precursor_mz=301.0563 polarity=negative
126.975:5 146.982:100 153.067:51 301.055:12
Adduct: [M-H]-
Candidate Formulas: C13H13ClF2N2O2 (+0.7 ppm), C10H14ClF3N2O3 (-3.1 ppm), C9H9ClF2N8 (+9.6 ppm); 56 CHNOPSFCl formulas within 10 ppm
Formula: C13H13ClF2N2O2
Precursor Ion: C13H12ClF2N2O2-
Groups: amide, lactam, benzene ring, aryl fluoride, aryl chloride
Smiles: O=C1CCCC(CNC(=O)c2cc(F)c(Cl)cc2F)N1
Instrument: Bruker timsTOF Pro 2
Collision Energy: 20 eV
Ccs: 167.9
